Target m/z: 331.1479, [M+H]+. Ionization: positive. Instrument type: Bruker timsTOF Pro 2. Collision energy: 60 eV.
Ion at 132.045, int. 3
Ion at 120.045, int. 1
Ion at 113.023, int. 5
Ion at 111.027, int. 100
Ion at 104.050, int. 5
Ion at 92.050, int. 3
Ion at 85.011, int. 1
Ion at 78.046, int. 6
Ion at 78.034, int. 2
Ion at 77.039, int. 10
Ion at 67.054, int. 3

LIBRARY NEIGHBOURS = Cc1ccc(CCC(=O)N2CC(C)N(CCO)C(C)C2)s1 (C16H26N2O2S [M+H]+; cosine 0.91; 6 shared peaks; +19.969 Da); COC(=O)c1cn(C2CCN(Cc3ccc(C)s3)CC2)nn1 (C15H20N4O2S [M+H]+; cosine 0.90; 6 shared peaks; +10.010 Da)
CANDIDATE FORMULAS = C18H22N2O2S (+1.3 ppm), C15H26ClF3S (+3.1 ppm), C15H20F2N2O4 (+4.6 ppm), C10H27ClN6S2 (-6.3 ppm), C20H20F2O2 (-7.6 ppm); 58 CHNOPSFCl formulas within 10 ppm
FORMULA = C18H22N2O2S
SMILES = Cc1ccc(CNc2cccc(C(=O)N3CCCC(O)C3)c2)s1
NAME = 1-(3-{[(5-methylthiophen-2-yl)methyl]amino}benzoyl)piperidin-3-ol
